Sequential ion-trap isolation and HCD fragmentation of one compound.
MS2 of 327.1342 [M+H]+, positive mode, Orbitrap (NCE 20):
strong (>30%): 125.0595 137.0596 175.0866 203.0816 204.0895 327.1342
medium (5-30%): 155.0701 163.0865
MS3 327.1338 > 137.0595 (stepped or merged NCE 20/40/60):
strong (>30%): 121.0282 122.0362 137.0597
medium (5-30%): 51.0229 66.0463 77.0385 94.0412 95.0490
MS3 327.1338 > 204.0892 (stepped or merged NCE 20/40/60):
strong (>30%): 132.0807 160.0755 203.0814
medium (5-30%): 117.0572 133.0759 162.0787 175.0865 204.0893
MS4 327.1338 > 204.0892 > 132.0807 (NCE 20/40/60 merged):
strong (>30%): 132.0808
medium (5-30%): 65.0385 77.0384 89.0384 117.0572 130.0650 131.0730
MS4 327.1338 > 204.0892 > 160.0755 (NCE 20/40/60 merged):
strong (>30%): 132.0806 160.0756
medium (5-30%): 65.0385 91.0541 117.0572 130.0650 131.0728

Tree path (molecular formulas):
C18H19N2O4+ -(C10H10N2O2)-> C8H9O2+
C18H19N2O4+ -(C7H7O2)-> C11H12N2O2+ -(C2H2NO2)-> C9H10N+
C18H19N2O4+ -(C7H7O2)-> C11H12N2O2+ -(CH2NO)-> C10H10NO+
Q: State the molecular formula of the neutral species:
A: C18H18N2O4
Q: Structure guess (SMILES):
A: COc1ccccc1OCC(=O)Nc1ccc2c(c1)CC(=O)N2C
